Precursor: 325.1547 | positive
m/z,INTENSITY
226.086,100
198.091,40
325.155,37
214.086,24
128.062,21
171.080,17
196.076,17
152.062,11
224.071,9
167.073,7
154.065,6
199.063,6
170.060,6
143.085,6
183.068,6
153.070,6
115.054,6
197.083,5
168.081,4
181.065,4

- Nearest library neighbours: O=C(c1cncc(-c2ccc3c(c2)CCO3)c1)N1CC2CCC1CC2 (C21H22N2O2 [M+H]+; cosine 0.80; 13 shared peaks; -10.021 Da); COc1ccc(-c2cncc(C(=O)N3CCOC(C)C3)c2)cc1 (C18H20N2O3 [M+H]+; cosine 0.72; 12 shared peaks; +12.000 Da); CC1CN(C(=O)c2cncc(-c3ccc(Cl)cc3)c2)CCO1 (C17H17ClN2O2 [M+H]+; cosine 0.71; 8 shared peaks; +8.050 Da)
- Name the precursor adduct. [M+H]+
- What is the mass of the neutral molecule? 324.1474
- Identify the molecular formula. C19H20N2O3
- What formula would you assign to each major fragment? 226.086 C14H12NO2+, 224.071 C14H10NO2+, 199.063 C12H9NO2+, 198.091 C13H12NO+, 196.076 C13H10NO+, 167.073 C12H9N+, 154.065 C11H8N+, 152.062 C12H8+
- SMILES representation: O=C(c1cncc(-c2ccc3c(c2)CCO3)c1)N1CCCC1CO
- Exam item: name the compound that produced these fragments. [(2R)-1-[5-(2,3-dihydro-1-benzofuran-5-yl)pyridine-3-carbonyl]pyrrolidin-2-yl]methanol
- MS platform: Orbitrap ID-X, MSn scans merged into one pseudo-MS2
- CE: stepped or merged NCE 20/40/45/60
